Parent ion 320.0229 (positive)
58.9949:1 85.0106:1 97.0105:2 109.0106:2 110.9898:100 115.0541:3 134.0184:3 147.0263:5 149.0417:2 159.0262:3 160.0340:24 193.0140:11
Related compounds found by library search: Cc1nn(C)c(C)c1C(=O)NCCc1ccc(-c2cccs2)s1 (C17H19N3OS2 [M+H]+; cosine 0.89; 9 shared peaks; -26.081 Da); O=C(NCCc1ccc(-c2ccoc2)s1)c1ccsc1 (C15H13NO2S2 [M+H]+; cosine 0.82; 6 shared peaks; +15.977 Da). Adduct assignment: [M+H]+. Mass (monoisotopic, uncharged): 319.0159. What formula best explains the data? C15H13NOS3. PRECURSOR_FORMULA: C15H14NOS3+. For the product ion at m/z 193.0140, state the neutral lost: C5H5NOS. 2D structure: O=C(NCCc1ccc(-c2cccs2)s1)c1cccs1. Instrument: Orbitrap ID-X. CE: 60% (normalized).
